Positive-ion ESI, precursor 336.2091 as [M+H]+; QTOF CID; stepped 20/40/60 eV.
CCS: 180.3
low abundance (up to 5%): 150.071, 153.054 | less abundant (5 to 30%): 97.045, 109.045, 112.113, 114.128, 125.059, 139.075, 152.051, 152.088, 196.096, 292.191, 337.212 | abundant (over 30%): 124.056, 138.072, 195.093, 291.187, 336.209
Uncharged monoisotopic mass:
335.2009
Determine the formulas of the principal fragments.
291.187 C17H24FN2O+; 195.093 C10H12FN2O+; 152.051 C8H7FNO+; 138.072 C8H9FN+; 124.056 C7H7FN+
The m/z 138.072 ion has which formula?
C8H9FN+
Best-fit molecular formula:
C18H26FN3O2
What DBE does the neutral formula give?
7
Structure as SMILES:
CC1CCCC(C)N1C(=O)CN(C)C(C(N)=O)c1cccc(F)c1
